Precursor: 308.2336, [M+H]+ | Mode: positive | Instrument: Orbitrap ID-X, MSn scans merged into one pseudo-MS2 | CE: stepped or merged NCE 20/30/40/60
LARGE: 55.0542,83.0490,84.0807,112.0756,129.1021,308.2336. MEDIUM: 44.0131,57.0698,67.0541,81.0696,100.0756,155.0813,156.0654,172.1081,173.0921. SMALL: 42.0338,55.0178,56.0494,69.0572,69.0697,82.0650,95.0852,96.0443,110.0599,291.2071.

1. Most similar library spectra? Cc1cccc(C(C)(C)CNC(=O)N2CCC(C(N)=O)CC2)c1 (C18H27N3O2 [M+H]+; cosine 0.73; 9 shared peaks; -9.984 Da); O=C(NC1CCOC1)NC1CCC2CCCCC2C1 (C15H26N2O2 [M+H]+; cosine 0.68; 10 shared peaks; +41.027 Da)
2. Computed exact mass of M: 307.2260
3. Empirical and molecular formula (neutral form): C17H29N3O2
4. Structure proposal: CC1CN(C(=O)NC2CCC3CCCCC3C2)CC1C(N)=O
